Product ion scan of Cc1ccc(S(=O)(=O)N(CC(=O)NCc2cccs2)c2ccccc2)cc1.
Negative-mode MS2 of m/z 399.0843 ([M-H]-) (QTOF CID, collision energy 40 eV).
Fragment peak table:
+++ [over 30%]:
246.0593 [C13H12NO2S-]	170.0282 [C7H8NO2S-]
++ [5 to 30%]:
182.0978	155.0174 [C7H7O2S-]	106.0659 [C7H8N-]	82.9958 [C4H3S-]
+ [up to 5%]:
107.0501	91.0548 [C7H7-]
